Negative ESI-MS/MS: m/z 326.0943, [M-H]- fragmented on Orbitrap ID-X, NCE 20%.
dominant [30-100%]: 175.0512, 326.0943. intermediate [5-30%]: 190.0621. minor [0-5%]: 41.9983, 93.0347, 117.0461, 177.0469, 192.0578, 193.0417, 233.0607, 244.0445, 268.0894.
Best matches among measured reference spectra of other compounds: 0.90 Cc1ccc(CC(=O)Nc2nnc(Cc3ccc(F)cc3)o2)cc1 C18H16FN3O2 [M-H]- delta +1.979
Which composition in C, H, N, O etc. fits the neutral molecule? C17H14FN3O3
Inferred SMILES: O=C(COc1ccccc1)Nc1nnc(Cc2ccc(F)cc2)o1
